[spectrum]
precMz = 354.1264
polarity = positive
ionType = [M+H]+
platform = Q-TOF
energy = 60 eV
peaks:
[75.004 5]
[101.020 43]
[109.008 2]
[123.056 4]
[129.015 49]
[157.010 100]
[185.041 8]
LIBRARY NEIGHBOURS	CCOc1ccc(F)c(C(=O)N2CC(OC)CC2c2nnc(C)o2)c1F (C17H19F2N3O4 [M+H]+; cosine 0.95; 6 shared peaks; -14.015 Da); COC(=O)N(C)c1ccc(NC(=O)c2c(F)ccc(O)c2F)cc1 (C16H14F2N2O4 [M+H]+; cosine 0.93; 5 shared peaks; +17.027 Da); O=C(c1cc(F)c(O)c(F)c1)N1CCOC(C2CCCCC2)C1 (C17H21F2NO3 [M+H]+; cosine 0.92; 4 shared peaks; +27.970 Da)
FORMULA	C16H17F2N3O4
FRAGMENTS	185.041 C9H7F2O2+, 157.010 C7H3F2O2+, 129.015 C6H3F2O+, 101.020 C5H3F2+
GROUPS	amide; alcohol; benzene ring; pyrrolidine; aryl fluoride
SMILES	CCOc1ccc(F)c(C(=O)N2CC(O)CC2c2nc(C)no2)c1F
